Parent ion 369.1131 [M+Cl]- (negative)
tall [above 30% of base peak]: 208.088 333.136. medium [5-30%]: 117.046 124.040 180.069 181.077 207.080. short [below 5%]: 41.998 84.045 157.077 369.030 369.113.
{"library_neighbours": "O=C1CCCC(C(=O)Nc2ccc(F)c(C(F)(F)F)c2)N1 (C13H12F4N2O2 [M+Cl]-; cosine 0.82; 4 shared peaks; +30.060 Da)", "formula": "C19H18N4O2", "neutral_losses": "ClH (hydrogen chloride) to 333.136", "smiles": "c1cc(-n2cnc3ccccc32)ccc1NC(=O)CNC(=O)C1CC1", "instrument": "Orbitrap ID-X, MSn scans merged into one pseudo-MS2", "collision_energy": "merged NCE 15/20/40/60"}
